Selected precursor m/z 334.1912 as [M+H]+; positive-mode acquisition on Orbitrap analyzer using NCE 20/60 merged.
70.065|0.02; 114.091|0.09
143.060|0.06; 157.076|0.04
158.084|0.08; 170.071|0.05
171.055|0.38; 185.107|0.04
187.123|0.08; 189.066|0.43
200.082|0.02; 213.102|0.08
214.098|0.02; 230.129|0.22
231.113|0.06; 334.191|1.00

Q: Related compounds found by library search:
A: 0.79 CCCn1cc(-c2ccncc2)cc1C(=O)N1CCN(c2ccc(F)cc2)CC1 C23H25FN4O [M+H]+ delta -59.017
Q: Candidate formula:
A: C21H23N3O
Q: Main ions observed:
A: 230.129 C13H16N3O+; 171.055 C10H7N2O+; 158.084 C10H10N2+
Q: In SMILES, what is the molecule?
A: CCCn1cc(-c2ccncc2)cc1C(=O)NC(C)c1ccccc1
Q: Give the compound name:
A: N-(1-PHENYLETHYL)-1-PROPYL-4-(PYRIDIN-4-YL)-1H-PYRROLE-2-CARBOXAMIDE
